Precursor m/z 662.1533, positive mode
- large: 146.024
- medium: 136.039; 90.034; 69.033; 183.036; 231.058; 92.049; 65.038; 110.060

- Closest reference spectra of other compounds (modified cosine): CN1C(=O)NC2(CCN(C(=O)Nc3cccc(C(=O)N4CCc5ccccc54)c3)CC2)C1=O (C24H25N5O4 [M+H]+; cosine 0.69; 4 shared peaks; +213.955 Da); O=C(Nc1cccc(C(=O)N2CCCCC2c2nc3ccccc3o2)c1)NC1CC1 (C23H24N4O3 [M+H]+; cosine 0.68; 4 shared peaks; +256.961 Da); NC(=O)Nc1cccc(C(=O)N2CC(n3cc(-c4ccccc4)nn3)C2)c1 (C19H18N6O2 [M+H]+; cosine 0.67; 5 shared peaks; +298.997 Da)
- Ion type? [M+H]+
- Molecular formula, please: C32H23ClF3N7O4
- Which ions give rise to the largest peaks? 183.036 C8H5F2N2O+; 92.049 C6H6N+; 90.034 C6H4N+; 69.033 C4H5O+
- Which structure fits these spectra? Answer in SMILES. C(=O)(Nc1ccc(NC(=O)Nc2cccc(-c3nc(-c4ccc(NC(=O)c5cccnc5)cc4Cl)no3)c2)cc1C(F)(F)F)C1CC1
- Structure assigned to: EGFR-IN-8
- Instrument: Orbitrap ID-X
- Energy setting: NCE 60%
